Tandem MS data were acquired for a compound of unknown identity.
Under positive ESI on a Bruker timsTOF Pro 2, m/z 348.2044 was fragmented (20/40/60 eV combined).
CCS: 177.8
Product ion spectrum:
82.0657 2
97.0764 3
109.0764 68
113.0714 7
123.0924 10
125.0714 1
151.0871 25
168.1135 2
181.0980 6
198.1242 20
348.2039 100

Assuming [M+H]+, what neutral mass results? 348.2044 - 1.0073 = 347.1971 Da.
My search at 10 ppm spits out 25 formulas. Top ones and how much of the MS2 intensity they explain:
C14H26FN5O4 +0.7 ppm, 100%
C15H30N3O4P -0.8 ppm, 100%
C17H25N5O3 +4.0 ppm, 100%
C14H29N5O3S -5.7 ppm, 100%
C12H23F2N9O -6.4 ppm, 100%
Equal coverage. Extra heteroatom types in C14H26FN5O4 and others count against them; C17H25N5O3 stands (+4.0 ppm, RDBE 8).
Main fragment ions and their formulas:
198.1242 C9H16N3O2+, loss of C8H10N2O
181.0980 C9H13N2O2+, loss of C8H13N3O
151.0871 C8H11N2O+, loss of C9H15N3O2
123.0924 C7H11N2+, loss of C10H15N3O3
113.0714 C5H9N2O+, loss of C12H17N3O2
109.0764 C6H9N2+, loss of C11H17N3O3
Rough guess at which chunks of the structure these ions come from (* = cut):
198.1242 *NC1COCC1Oc1cnn(CC)c1
181.0980 *C1COCC1Oc1cnn(CC)c1
151.0871 *C(=O)CCc1cnn(C)c1C
123.0924 *CCc1cnn(C)c1C
In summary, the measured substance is CCn1cc(OC2COCC2NC(=O)CCc2cnn(C)c2C)cn1, of composition C17H25N5O3.
